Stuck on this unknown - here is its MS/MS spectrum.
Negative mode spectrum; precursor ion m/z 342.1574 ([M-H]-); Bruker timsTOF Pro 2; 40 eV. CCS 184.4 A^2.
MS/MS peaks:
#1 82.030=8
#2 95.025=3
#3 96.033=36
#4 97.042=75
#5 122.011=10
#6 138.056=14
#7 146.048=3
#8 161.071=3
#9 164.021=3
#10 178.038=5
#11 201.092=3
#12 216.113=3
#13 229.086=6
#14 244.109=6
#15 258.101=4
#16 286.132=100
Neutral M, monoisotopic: 343.1644. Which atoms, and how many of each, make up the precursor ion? C17H20N5O3-. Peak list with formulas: 286.132 C14H16N5O2-, 244.109 C13H14N3O2-, 138.056 C7H8NO2-, 97.042 C4H5N2O-, 82.030 C4H4NO-. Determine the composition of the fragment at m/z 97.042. C4H5N2O-. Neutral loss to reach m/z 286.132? C3H4O. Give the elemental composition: C17H21N5O3. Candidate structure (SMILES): Cc1conc1NC(=O)C1CC(=O)N(C2CC2)C1c1cnn(C)c1C.
